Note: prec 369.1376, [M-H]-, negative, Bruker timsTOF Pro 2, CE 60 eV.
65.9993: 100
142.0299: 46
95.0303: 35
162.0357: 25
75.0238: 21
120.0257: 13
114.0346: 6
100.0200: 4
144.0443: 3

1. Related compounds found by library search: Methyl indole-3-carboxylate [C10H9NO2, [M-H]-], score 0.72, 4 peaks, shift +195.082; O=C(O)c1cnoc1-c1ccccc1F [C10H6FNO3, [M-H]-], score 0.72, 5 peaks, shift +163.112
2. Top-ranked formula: C19H19FN4O3
3. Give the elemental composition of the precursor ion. C19H18FN4O3-
4. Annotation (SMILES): CC1Cc2c(C(=O)NCc3cc(-c4ccccc4F)on3)n[nH]c2C(C)O1
